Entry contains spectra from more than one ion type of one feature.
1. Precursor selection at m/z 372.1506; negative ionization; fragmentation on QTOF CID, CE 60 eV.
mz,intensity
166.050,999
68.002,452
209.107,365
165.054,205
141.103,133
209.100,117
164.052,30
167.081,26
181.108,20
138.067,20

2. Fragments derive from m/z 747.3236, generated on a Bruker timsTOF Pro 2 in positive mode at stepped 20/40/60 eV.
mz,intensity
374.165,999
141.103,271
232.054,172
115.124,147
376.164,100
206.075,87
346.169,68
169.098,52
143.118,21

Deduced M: 373.1579 from 372.1506 as [M-H]-; 373.1582 from 747.3236 as [2M+H]+.
formula: C18H23N5O2S
fragments: from the [M-H]- precursor, 141.103 C7H13N2O-, 68.002 C2N2O-
smiles: Cc1cc(C)cc(-c2nnc(NC(=O)N3CCNC(=O)C3C(C)C)s2)c1
name: N-[5-(3,5-dimethylphenyl)-1,3,4-thiadiazol-2-yl]-3-oxo-2-(propan-2-yl)piperazine-1-carboxamide
